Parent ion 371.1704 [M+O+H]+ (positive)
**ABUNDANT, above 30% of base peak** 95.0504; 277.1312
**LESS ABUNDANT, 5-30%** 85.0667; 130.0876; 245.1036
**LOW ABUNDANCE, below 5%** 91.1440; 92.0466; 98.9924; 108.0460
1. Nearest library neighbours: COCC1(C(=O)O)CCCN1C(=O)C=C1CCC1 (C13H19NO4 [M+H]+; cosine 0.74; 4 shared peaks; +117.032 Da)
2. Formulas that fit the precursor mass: C14H23ClN8O (-0.4 ppm), C17H24F2N4S (-2.2 ppm), C15H27FO8 (-2.2 ppm), C19H22N4O3 (-2.8 ppm), C12H24F2N6O2S (+9.2 ppm); 54 CHNOPSFCl formulas within 10 ppm
3. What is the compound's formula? C19H22N4O3
4. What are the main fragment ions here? 245.1036 C12H13N4O2+; 108.0460 C6H6NO+; 95.0504 C6H7O+; 85.0667 C5H9O+
5. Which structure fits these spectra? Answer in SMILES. COC1(c2nc(-c3ccccn3)no2)CCN(Cc2ccc(C)o2)CC1
6. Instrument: Bruker timsTOF Pro 2
7. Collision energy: 20 eV
8. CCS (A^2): 191.3
